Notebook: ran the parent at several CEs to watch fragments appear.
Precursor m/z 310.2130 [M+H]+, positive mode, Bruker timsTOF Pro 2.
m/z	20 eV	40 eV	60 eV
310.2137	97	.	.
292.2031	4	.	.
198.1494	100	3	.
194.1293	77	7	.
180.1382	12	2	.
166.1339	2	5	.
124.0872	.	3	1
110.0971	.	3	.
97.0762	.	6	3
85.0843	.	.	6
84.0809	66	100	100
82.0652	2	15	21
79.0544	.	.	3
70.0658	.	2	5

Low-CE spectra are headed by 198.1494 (C11H20NO2+); high-CE spectra are headed by 84.0809 (C5H10N+).
Formula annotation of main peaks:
198.1494 C11H20NO2+, 194.1293 C10H16N3O+, 180.1382 C11H18NO+, 84.0809 C5H10N+, 82.0652 C5H8N+
Determine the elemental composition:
C16H27N3O3
Assigned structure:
C1(C)(O)CCOCC1C1CCCN1Cc1nc(CCC)no1
